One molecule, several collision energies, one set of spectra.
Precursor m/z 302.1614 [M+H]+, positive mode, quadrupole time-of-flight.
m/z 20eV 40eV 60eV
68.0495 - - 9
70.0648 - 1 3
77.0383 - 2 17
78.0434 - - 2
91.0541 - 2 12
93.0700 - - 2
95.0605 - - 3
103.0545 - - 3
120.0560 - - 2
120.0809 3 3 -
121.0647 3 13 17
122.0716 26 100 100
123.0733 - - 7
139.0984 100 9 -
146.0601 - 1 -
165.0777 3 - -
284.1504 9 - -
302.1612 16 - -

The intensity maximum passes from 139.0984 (C6H11N4+) at low energy to 122.0716 (C6H8N3+) at high energy.
{"fragments": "139.0984 C6H11N4+; 122.0716 C6H8N3+; 121.0647 C8H9O+; 91.0541 C7H7+; 77.0383 C6H5+", "formula": "C15H19N5O2", "smiles": "O=C(NCc1cccc(CO)c1)NC1CCCn2ncnc21"}
